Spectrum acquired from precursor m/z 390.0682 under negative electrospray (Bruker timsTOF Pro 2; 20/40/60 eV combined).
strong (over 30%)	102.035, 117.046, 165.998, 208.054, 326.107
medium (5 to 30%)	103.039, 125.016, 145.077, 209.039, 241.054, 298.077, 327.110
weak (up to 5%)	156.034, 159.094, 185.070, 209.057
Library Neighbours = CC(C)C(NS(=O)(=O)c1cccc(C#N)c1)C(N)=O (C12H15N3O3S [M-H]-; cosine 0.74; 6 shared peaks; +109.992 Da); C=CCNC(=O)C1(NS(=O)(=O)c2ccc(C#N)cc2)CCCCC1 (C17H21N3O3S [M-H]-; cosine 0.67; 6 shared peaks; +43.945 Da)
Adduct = [M-H]-
Formula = C18H18ClN3O3S
Fragments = 208.054 C11H11ClNO-, 165.998 C7H4NO2S-, 102.035 C7H4N-
Smiles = CCN(CC(=O)NCc1ccc(Cl)cc1)S(=O)(=O)c1cccc(C#N)c1
